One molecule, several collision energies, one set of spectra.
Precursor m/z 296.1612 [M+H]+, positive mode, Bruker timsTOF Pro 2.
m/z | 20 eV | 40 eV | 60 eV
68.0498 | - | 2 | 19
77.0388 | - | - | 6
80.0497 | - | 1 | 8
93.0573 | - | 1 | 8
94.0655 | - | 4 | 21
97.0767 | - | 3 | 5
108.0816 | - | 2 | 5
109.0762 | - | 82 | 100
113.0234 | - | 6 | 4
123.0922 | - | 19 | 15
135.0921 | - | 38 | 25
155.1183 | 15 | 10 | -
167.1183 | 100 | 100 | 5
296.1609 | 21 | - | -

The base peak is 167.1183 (C9H15N2O+) when the collision energy is low and 109.0762 (C6H9N2+) when it is high.
Question: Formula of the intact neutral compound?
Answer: C14H21N3O4
Question: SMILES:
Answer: COCCn1nc(C)c(CNC(=O)C2CC2C(=O)O)c1C
